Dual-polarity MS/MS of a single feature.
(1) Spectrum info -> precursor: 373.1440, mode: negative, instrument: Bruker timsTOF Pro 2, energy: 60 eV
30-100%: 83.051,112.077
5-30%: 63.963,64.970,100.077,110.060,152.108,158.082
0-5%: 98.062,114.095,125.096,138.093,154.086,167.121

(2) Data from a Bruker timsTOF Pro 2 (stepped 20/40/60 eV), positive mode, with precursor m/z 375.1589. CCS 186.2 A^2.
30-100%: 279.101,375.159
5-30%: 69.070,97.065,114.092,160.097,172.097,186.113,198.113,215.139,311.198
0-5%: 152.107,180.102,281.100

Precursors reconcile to 374.1513 from 373.1440 as [M-H]-; 374.1516 from 375.1589 as [M+H]+.
{"formula": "C16H26N2O6S", "fragments": "from the [M+H]+ precursor, 279.101 C10H19N2O5S+; 160.097 C7H14NO3+; 114.092 C6H12NO+; 97.065 C6H9O+; 69.070 C5H9+", "smiles": "C1C(C(O)C(=O)O)CCCN1S(=O)(=O)C1CN(C(=O)C2CCCC2)C1"}
